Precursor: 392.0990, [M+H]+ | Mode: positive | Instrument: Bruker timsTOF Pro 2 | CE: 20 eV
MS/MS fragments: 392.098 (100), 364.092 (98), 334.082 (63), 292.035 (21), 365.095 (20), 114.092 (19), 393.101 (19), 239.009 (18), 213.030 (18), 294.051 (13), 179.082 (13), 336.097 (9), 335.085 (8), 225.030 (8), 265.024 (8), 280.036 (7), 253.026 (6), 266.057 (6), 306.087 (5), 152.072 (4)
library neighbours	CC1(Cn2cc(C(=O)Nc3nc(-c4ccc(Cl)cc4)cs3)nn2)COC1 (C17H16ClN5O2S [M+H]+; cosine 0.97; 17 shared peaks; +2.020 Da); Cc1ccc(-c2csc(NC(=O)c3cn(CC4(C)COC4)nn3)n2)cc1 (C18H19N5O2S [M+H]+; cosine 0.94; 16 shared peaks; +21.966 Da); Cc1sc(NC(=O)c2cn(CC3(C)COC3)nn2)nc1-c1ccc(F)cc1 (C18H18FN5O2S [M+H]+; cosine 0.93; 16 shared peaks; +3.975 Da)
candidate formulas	C18H21Cl2F2NO2 (0.0 ppm), C17H15F2N5O2S (+0.7 ppm), C11H17N7O7S (+1.8 ppm); 160 CHNOPSFCl formulas within 10 ppm
formula	C17H15F2N5O2S
rdbe	12
smiles	CC1(Cn2cc(C(=O)Nc3nc(-c4ccc(F)c(F)c4)cs3)nn2)COC1
